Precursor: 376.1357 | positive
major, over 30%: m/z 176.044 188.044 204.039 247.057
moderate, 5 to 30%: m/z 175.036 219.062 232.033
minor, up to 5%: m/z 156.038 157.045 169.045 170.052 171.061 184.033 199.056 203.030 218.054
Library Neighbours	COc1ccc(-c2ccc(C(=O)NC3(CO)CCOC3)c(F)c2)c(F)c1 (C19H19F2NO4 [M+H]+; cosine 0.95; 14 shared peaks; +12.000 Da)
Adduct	[M+H]+
Formula	C20H19F2NO4
Smiles	COc1ccc(-c2ccc(C(=O)N3CCC(C(=O)O)CC3)c(F)c2)c(F)c1
Name	1-{2',3-difluoro-4'-methoxy-[1,1'-biphenyl]-4-carbonyl}piperidine-4-carboxylic acid
Instrument	Bruker timsTOF Pro 2
Collision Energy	60 eV
Ccs	191.6
